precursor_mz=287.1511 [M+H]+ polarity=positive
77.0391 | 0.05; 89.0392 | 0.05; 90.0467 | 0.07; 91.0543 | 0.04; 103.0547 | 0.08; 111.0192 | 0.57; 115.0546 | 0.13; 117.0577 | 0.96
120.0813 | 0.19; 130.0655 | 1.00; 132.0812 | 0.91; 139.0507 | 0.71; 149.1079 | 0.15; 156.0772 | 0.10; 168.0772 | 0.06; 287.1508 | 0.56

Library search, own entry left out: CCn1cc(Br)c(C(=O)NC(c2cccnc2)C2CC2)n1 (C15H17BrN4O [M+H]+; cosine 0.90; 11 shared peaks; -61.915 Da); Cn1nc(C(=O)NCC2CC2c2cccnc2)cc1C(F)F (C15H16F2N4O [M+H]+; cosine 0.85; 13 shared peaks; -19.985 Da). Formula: C15H18N4O2. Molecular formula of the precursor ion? C15H19N4O2+. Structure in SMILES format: CCOc1cc(C(=O)NCC2CC2c2cccnc2)n[nH]1. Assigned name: 5-ethoxy-N-{[(1R,2R)-2-(pyridin-3-yl)cyclopropyl]methyl}-1H-pyrazole-3-carboxamide. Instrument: Bruker timsTOF Pro 2. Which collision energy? 20/40/60 eV combined. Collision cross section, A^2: 174.7.
